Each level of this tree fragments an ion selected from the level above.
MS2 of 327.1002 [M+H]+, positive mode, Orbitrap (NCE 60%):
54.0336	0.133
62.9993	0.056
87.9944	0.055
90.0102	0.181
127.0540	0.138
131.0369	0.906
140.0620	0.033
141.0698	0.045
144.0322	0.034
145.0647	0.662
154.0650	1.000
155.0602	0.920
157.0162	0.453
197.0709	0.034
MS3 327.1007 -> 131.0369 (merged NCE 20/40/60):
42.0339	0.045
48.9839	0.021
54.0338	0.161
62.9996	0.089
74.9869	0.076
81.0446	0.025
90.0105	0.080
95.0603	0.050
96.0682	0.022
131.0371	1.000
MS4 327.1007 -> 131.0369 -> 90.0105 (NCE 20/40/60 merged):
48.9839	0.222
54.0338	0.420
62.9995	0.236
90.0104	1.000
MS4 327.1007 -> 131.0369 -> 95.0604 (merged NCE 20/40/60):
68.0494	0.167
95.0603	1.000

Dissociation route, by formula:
C17H16ClN4O+ -(C12H8N2O)-> C5H8ClN2+ -(C2H3N)-> C3H5ClN+
C17H16ClN4O+ -(C12H8N2O)-> C5H8ClN2+ -(ClH)-> C5H7N2+
Formula: C17H15ClN4O
Name: 4-chloro-1,3-dimethyl-N'-(1-naphthylmethylene)-1H-pyrazole-5-carbohydrazide
Smiles: Cc1nn(C)c(C(=O)NN=Cc2cccc3ccccc23)c1Cl
